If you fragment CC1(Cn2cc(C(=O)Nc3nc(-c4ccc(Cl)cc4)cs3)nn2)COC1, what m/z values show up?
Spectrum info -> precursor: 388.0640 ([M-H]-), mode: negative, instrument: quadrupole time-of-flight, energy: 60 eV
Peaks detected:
Large (> 30 %) at m/z 166.9727, 207.9866, 206.9791 [C9H4ClN2S-], 193.9835 [C9H5ClNS-].
Medium (5–30 %) at m/z 201.0219, 232.9944, 216.0333, 65.0147 [C3HN2-].
